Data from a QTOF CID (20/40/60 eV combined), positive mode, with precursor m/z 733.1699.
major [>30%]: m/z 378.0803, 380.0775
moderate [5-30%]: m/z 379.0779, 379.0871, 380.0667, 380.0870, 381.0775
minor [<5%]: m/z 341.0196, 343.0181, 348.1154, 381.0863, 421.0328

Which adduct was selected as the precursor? [2M+Na]+. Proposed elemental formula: C15H22BrN3O2.
